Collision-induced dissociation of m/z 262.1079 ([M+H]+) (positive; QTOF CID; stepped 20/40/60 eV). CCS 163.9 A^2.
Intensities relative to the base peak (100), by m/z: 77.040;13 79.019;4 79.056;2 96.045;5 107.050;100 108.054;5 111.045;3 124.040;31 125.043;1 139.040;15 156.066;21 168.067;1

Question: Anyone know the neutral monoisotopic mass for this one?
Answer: 261.1001
Question: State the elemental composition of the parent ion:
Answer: C14H16NO4+
Question: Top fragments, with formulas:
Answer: 156.066 C7H10NO3+, 139.040 C7H7O3+, 124.040 C6H6NO2+, 107.050 C7H7O+, 77.040 C6H5+
Question: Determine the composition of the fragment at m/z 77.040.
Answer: C6H5+
Question: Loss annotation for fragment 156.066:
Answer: C7H6O
Question: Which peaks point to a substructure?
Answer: 107.050 = hydroxybenzyl; 77.040 = phenyl
Question: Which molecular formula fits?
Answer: C14H15NO4
Question: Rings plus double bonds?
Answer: 8
Question: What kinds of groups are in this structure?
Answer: amide, phenol, methoxy, benzene ring, furan
Question: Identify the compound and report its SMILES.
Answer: COCc1ccc(C(=O)NCc2ccc(O)cc2)o1
